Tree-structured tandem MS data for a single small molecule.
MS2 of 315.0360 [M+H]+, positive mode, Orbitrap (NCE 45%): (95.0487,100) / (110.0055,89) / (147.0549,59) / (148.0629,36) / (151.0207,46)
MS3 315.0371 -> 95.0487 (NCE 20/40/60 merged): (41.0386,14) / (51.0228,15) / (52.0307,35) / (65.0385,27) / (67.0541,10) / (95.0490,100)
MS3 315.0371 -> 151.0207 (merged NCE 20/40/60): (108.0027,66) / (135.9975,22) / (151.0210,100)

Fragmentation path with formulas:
C14H11N4OS2+ -(C8H4N4S2)-> C6H7O+
Question: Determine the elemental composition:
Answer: C14H10N4OS2
Question: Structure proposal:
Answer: COc1cccc(-c2nn3c(-c4cccs4)nnc3s2)c1
Question: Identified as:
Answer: 6-(3-methoxyphenyl)-3-(thiophen-2-yl)[1,2,4]triazolo[3,4-b][1,3,4]thiadiazole
